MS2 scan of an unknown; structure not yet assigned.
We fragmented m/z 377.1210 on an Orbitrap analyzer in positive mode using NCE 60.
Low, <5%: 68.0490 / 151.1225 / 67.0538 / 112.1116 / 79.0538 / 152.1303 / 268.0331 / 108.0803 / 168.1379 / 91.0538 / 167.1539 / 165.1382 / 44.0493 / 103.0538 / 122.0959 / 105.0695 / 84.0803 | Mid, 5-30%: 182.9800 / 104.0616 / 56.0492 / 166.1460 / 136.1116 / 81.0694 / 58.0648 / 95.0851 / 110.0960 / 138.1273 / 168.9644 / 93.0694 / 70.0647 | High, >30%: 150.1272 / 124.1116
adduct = [M+H]+
formula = C19H25BrN2O
groups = amide; tertiary amine; benzene ring; pyrrolidine; aryl bromide
smiles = c1ccc(CCC(=O)N2CC(N3CC4CCCC4C3)C2)c(Br)c1
